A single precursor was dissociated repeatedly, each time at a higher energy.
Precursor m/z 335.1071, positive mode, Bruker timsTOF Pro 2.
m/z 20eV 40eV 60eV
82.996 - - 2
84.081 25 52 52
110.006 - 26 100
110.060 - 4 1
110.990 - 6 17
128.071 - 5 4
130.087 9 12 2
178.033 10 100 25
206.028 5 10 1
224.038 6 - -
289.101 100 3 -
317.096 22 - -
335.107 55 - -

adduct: [M+H]+
fragments: 317.096 C16H17N2O3S+, 289.101 C15H17N2O2S+, 206.028 C10H8NO2S+, 178.033 C9H8NOS+, 130.087 C6H12NO2+, 84.081 C5H10N+
formula: C16H18N2O4S
smiles: Cc1oc(-c2cccs2)nc1CC(=O)N1CCCCC1C(=O)O
name: (2R)-1-{2-[5-methyl-2-(thiophen-2-yl)-1,3-oxazol-4-yl]acetyl}piperidine-2-carboxylic acid
